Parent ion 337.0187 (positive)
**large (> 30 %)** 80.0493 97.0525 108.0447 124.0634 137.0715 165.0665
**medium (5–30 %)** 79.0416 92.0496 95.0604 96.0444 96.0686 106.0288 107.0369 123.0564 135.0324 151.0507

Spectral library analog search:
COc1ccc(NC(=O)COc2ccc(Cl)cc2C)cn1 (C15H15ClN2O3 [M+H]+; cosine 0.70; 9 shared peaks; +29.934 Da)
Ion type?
[M+H]+
Neutral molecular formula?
C14H13BrN2O3
Propose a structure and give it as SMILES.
Cn1cc(NC(=O)COc2ccc(Br)cc2)ccc1=O
Which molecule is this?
2-(4-bromophenoxy)-N-(1-methyl-6-oxo-1,6-dihydropyridin-3-yl)acetamide
Which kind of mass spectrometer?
Bruker timsTOF Pro 2
CE:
60 eV
Collision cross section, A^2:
176.9
